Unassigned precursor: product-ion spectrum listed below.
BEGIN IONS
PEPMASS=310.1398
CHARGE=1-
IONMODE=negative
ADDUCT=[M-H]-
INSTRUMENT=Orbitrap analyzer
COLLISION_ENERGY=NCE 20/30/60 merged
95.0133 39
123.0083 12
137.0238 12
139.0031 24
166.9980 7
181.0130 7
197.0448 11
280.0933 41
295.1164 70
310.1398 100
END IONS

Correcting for [M-H]-, the parent compound comes out at 310.1398 + 1.0073 = 311.1471 Da.
Formula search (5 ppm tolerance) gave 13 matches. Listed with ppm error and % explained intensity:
C9H22ClN7O3 -0.6 ppm, 66%
C12H23F2N3O2S -2.7 ppm, 100%
C14H21N3O5 -3.4 ppm, 100%
C10H17F4N7 -3.5 ppm, 58%
C13H27FNO2PS -4.3 ppm, 72%
Coverage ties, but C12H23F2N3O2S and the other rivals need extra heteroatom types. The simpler C14H21N3O5 is right (-3.4 ppm; RDBE 6).
Which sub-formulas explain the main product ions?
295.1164 C13H17N3O5-, loss of a methyl radical (CH3)
280.0933 C12H14N3O5-, loss of C2H6
197.0448 C9H9O5-, loss of C5H11N3
137.0238 C7H5O3-, loss of C7H15N3O2
Everything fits Leonurine, C14H21N3O5, SMILES NC(N)=NCCCCOC(=O)c1cc(OC)c(O)c(OC)c1.
